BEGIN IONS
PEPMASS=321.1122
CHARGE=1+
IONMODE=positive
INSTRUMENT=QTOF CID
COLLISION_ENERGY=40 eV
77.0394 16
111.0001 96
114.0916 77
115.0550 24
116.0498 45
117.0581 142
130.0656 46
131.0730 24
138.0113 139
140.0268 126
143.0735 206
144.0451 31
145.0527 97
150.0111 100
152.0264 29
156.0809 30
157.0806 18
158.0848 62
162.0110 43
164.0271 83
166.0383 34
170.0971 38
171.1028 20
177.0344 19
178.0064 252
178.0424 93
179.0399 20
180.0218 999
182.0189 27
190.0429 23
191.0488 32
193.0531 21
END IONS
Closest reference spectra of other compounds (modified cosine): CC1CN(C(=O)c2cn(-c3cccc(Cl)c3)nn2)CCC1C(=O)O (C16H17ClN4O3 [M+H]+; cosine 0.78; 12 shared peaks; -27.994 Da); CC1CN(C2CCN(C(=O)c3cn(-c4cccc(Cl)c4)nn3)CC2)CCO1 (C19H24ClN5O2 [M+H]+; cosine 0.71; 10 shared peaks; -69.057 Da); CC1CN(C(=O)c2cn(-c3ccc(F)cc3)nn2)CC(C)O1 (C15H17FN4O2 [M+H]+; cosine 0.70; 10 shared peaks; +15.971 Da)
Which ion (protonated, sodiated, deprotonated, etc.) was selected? [M+H]+
Candidate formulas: C15H17ClN4O2 (+2.9 ppm), C11H22ClFO7 (+3.5 ppm), C10H23ClFN2O4P (-5.9 ppm), C8H14ClFN10O (+7.7 ppm); 69 CHNOPSFCl formulas within 10 ppm
What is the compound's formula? C15H17ClN4O2
Which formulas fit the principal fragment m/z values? 114.0916 C6H12NO+, 111.0001 C6H4Cl+
Product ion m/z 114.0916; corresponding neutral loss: C9H6ClN3O
What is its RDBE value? 9
Which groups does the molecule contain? amide, benzene ring, aryl chloride
Annotation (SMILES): CC1CCOCCN1C(=O)c1cn(-c2cccc(Cl)c2)nn1
